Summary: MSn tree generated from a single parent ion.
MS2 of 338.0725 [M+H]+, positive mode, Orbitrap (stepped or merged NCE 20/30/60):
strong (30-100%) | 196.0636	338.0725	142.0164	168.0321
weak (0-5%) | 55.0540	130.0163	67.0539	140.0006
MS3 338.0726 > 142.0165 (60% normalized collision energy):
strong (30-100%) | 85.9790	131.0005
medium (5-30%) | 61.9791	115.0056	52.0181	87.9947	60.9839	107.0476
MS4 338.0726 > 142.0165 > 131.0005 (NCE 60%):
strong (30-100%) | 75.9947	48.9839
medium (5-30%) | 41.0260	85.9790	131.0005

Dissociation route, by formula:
C15H17ClN3O2S+ -(C10H12O2S)-> C5H5ClN3+
Which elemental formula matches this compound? C15H16ClN3O2S
Structure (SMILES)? n1cc(Cl)cnc1N1CCC(S(=O)(=O)c2ccccc2)CC1
Give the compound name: 2-[4-(Benzenesulfonyl)piperidin-1-yl]-5-chloropyrimidine
